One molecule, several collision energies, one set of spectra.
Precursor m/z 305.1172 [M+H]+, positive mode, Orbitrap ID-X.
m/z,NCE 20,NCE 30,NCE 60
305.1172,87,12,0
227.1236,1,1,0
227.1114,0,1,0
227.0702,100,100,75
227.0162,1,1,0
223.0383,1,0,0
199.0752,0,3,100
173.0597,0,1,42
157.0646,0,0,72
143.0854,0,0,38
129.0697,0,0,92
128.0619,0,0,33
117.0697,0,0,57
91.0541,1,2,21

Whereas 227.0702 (C14H11O3+) is the most intense fragment under gentle conditions, 199.0752 (C13H11O2+) prevails under harsh ones.
{"formula": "C20H16O3", "smiles": "O=c1oc2c(c(O)c1Cc1ccccc1)-c1ccccc1CC2"}
